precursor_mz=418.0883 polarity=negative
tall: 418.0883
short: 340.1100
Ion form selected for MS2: [M-H]-
Which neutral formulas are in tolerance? C19H18FN3O5S (+1.1 ppm), C17H20F2NO7P (+2.5 ppm), C18H23ClFNO5S (-3.3 ppm), C19H21N3O4S2 (-4.2 ppm), C14H13N9O7 (+4.3 ppm); 108 CHNOPSFCl formulas within 5 ppm
Which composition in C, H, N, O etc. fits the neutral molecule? C19H18FN3O5S
Identify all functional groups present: amide; imide; aniline nitrogen; sulfonamide; benzene ring; aryl fluoride
Propose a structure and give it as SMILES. Cc1ccc2c(c1)C(=O)N(C(C)C(=O)Nc1ccc(F)c(NS(C)(=O)=O)c1)C2=O
MS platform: Orbitrap ID-X
CE: 20% (normalized)
